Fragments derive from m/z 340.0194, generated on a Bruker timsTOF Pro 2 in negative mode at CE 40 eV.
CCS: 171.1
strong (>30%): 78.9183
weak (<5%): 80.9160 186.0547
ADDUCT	[M-H]-
FORMULA	C14H16BrNO4
PRECURSOR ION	C14H15BrNO4-
DIAGNOSTIC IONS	78.9183 = bromide
SMILES	COc1ccc(Br)c(C(=O)NC(C)(C(=O)O)C2CC2)c1
